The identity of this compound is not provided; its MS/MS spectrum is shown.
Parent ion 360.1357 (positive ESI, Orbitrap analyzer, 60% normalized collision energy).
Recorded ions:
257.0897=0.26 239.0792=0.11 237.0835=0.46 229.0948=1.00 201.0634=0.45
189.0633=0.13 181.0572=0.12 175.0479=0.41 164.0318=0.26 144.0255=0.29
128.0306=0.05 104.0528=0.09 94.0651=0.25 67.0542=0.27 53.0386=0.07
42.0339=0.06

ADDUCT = [M+H]+
FORMULA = C16H20F3N3OS
SMILES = O=C(C1CCCN(c2ncccc2C(F)(F)F)C1)N1CCSCC1
